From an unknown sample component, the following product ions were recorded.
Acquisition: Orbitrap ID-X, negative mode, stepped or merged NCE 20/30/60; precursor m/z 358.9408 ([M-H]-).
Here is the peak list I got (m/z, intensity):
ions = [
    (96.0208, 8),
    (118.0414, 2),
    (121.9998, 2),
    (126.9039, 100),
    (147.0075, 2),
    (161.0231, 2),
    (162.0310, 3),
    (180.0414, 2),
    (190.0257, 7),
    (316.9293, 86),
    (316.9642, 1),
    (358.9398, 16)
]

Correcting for [M-H]-, the parent compound comes out at 358.9408 + 1.0073 = 359.9481 Da.
Allowing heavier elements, C12H9IO5 fits at -3.9 ppm (RDBE 8).
Candidate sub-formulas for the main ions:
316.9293 C10H6IO4-, loss of ketene (C2H2O)
190.0257 C10H6O4-, loss of C2H2IO
126.9039 I-, loss of C12H8O5; iodide
For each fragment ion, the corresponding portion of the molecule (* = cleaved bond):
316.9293 *Oc1cc(O)c(I)c2oc(C)cc(=O)c12
190.0257 *Oc1cc(O)c(*)c2oc(C)cc(=O)c12
Matched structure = 7-hydroxy-8-iodo-2-methyl-4-oxo-4H-chromen-5-yl acetate, C12H9IO5, CC(=O)Oc1cc(O)c(I)c2oc(C)cc(=O)c12
